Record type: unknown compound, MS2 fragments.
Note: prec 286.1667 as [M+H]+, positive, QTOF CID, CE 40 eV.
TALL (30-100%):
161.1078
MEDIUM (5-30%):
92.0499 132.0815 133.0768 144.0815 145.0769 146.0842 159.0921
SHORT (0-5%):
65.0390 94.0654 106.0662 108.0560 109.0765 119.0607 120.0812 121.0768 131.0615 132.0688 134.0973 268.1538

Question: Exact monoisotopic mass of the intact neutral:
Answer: 285.1590
Question: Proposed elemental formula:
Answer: C15H19N5O
Question: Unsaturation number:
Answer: 9
Question: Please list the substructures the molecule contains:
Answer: amide; aniline nitrogen; pyridine; pyrrolidine; pyrazole
Question: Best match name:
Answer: N-{1-[1-(6-methylpyridin-2-yl)pyrrolidin-3-yl]-1H-pyrazol-3-yl}acetamide
Question: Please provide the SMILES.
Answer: CC(=O)Nc1ccn(C2CCN(c3cccc(C)n3)C2)n1
